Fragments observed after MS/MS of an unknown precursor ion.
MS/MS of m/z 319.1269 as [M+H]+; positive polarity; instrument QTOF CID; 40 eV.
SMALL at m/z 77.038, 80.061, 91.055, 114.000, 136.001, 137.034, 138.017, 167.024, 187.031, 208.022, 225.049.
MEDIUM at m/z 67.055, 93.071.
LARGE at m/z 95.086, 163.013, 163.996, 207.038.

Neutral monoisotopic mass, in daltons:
318.1191
Looking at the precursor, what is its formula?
C14H18F3N2O3+
Which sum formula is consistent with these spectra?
C14H17F3N2O3
Which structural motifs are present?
amide; morpholine; trifluoromethyl
Exam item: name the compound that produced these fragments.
4-[5-(trifluoromethyl)-1,3-oxazole-4-carbonyl]-1-oxa-4-azaspiro[5.5]undecane
Enter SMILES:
O=C(c1ncoc1C(F)(F)F)N1CCOC2(CCCCC2)C1
